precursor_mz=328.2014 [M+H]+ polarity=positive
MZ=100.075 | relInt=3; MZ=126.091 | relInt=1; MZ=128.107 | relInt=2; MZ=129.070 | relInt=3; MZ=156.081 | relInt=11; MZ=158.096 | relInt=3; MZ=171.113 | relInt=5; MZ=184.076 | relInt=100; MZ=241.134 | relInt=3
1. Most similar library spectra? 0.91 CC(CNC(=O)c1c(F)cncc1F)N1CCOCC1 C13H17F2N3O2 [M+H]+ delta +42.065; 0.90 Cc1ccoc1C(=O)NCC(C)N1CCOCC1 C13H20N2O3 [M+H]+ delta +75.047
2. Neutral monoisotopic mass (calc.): 327.1947
3. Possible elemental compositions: C19H25N3O2 (-1.7 ppm), C10H27FN7O2P (-2.0 ppm), C11H27ClFN7O (-2.6 ppm); 13 CHNOPSFCl formulas within 5 ppm
4. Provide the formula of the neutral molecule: C19H25N3O2
5. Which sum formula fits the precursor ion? C19H26N3O2+
6. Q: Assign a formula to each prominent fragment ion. 184.076 C12H10NO+; 171.113 C8H15N2O2+; 156.081 C11H10N+
7. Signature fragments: 100.075 = methylene-morpholinium
8. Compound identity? 1-METHYL-N-[3-(MORPHOLIN-4-YL)PROPYL]-4-PHENYL-1H-PYRROLE-2-CARBOXAMIDE
9. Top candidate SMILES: Cn1cc(-c2ccccc2)cc1C(=O)NCCCN1CCOCC1
10. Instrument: Orbitrap ID-X
11. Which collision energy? NCE 60%
